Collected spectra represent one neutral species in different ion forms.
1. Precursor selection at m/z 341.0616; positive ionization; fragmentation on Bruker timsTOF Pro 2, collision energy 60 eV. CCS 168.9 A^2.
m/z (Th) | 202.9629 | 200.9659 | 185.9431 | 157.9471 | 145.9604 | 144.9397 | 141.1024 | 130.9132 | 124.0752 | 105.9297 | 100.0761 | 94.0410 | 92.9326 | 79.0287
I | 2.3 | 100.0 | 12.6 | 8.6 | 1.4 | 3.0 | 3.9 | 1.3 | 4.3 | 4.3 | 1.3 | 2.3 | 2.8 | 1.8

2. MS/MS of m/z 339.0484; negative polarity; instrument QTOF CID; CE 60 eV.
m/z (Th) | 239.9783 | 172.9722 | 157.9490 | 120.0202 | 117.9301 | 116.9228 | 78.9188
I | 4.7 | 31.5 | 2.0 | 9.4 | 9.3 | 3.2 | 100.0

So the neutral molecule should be 340.0543 from 341.0616 as [M+H]+, 340.0557 from 339.0484 as [M-H]-.
{"formula": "C13H17BrN4O2", "fragments": "from the [M+H]+ precursor, 200.9659 C6H6BrN2O+, 185.9431 C5H3BrN2O+, 157.9471 C4H3BrN2+, 141.1024 C7H13N2O+, 124.0752 C7H10NO+", "smiles": "CCc1n[nH]c(C(=O)N2CCCC3C(=O)NCC32)c1Br"}
